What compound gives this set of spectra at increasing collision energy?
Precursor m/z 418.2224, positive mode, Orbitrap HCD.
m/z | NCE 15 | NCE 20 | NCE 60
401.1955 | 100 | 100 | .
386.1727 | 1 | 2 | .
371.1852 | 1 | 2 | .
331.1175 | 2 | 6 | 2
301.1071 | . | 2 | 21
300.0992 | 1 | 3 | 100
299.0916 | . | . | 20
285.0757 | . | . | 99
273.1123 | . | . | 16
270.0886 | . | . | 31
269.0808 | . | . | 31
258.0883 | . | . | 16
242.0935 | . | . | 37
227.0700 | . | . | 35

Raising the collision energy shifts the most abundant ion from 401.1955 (C23H29O6+) to 300.0992 (C17H16O5+).
{"adduct": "[M+NH4]+", "fragments": "401.1955 C23H29O6+; 301.1071 C17H17O5+; 300.0992 C17H16O5+; 299.0916 C17H15O5+; 285.0757 C16H13O5+; 273.1123 C16H17O4+; 270.0886 C16H14O4+; 269.0808 C16H13O4+", "formula": "C23H28O6", "name": "Schisandrin B", "smiles": "COc1cc2c(c(OC)c1OC)-c1c(cc3c(c1OC)OCO3)CC(C)C(C)C2"}
